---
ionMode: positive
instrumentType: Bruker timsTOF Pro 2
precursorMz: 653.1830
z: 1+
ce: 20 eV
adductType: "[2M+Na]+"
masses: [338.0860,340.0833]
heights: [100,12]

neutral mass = 315.0963
formula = C14H21NO3S2
precursor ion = C28H42N2NaO6S4+
